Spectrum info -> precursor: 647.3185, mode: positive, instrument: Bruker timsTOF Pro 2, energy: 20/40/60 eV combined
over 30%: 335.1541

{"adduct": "[2M+Na]+", "formula": "C16H22F2N2O2", "fragments": "335.1541 C16H22F2N2NaO2+", "rdbe": "6"}
